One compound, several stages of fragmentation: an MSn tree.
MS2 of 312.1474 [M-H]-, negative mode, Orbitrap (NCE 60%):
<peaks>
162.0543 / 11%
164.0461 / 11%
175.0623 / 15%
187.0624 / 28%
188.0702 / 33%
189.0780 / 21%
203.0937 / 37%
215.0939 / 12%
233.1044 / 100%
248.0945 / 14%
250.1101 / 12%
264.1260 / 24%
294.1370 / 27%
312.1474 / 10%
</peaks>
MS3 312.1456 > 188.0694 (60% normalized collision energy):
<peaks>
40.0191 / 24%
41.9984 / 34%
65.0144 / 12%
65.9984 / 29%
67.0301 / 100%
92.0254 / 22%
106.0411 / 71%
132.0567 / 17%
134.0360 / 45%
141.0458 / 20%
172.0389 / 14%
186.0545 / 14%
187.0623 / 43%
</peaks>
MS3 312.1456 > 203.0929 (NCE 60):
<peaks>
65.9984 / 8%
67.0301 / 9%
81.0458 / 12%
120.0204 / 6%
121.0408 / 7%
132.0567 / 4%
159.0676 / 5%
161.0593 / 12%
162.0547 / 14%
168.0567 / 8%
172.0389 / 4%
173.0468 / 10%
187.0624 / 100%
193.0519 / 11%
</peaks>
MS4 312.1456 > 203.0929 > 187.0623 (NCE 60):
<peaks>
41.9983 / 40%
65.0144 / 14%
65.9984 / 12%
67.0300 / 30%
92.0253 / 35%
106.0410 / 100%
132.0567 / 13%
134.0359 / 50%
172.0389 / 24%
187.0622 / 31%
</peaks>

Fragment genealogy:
C16H18N5O2- -(C7H10NO)-> C9H8N4O-
C16H18N5O2- -(C6H7NO)-> C10H11N4O- -(CH4)-> C9H7N4O-
So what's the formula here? C16H19N5O2
Which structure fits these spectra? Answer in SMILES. Cc1nc(N2CCOCC2)nc(C)c1NC(=O)c1ccncc1
